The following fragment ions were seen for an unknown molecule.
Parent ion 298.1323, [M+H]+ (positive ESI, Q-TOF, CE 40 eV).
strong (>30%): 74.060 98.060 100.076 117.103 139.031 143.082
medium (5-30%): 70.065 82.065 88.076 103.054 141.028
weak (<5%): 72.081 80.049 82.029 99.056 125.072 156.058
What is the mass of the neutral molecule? 297.1244
State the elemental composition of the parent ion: C14H21ClN3O2+
Assign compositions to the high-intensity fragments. 143.082 C6H11N2O2+; 139.031 C8H8Cl+; 98.060 C5H8NO+
Formula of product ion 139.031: C8H8Cl+
From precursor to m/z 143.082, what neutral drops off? C8H10ClN
Molecular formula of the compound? C14H20ClN3O2
How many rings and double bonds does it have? 6
Can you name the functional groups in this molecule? secondary amine; urea; benzene ring; morpholine; aryl chloride
Elucidated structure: O=C(NCCc1cccc(Cl)c1)NCC1CNCCO1
